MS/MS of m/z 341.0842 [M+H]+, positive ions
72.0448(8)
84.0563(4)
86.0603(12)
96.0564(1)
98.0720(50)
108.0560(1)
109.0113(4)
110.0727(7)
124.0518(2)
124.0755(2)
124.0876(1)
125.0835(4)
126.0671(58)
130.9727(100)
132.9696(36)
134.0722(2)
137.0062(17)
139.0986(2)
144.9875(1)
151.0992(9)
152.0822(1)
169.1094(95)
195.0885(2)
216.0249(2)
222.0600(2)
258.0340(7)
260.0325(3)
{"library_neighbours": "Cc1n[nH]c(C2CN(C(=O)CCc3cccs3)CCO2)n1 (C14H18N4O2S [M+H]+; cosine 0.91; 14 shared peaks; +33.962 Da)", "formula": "C14H17ClN4O2S", "fragments": "258.0340 C12H8N3O2S+; 169.1094 C7H13N4O+; 137.0062 C7H5OS+; 130.9727 C5H4ClS+; 126.0671 C5H8N3O+; 98.0720 C4H8N3+; 86.0603 C4H8NO+; 72.0448 C3H6NO+", "smiles": "Cc1n[nH]c(C2CN(C(=O)CCc3ccc(Cl)s3)CCO2)n1", "instrument": "Bruker timsTOF Pro 2", "collision_energy": "40 eV", "ccs": "165.9"}
